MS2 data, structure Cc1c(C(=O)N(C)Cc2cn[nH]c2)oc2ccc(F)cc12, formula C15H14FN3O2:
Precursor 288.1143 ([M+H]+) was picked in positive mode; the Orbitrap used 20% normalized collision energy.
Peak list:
81.0447   100 <C4H5N2+>
177.0349   94 <C10H6FO2+>
208.0772   45 <C11H11FNO2+>
220.0774   15 <C12H11FNO2+>
231.0933   3
288.1151   86 <C15H15FN3O2+>
